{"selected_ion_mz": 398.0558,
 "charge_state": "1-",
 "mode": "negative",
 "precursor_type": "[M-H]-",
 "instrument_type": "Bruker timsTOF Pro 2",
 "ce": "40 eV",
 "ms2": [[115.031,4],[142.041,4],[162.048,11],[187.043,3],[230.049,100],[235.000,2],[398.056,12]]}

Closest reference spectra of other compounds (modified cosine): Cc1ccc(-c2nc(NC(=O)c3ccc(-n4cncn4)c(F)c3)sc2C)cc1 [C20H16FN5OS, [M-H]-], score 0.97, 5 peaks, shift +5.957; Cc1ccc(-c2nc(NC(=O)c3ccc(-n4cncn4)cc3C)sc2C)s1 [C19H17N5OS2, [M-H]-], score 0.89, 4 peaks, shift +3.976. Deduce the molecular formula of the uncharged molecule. C18H14FN5OS2. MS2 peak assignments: 187.043 C9H4FN4-, 162.048 C8H5FN3-, 142.041 C8H4N3-. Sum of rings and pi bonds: 14. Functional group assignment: amide, benzene ring, thiophene, thiazole, aryl fluoride. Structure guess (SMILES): O=C(Nc1nc(-c2ccc(C)s2)c(C)s1)c1ccc(-n2cncn2)c(F)c1. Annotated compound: 3-fluoro-N-[5-methyl-4-(5-methylthiophen-2-yl)-1,3-thiazol-2-yl]-4-(1H-1,2,4-triazol-1-yl)benzamide.
